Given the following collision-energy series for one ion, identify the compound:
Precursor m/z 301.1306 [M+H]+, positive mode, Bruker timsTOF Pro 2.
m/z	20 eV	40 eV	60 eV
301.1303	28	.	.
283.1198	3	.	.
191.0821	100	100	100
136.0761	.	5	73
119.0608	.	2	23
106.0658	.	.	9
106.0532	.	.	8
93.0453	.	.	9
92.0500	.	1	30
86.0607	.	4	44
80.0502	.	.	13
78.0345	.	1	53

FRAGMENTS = 191.0821 C10H11N2O2+; 119.0608 C7H7N2+; 86.0607 C4H8NO+; 80.0502 C5H6N+; 78.0345 C5H4N+
FORMULA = C15H16N4O3
SMILES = C1COCCN1c1ccc(C(=O)Nc2ncccc2O)cn1
